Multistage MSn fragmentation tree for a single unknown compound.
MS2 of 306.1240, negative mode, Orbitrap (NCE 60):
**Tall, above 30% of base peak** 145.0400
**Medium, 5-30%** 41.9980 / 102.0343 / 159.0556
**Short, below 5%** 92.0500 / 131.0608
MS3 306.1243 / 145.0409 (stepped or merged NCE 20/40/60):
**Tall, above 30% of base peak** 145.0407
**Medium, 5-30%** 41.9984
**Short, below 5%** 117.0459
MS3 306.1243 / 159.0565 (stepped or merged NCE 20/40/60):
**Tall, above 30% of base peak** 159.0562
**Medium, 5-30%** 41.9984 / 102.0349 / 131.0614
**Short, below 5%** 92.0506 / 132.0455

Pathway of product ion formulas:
C18H16N3O2-, minus C10H11NO gives C8H5N2O-
C18H16N3O2-, minus C9H9NO gives C9H7N2O-
{"adduct": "[M-H]-", "formula": "C18H17N3O2", "smiles": "c1cccc2c(=O)n(CC(=O)Nc3cc(C)cc(C)c3)cnc12"}
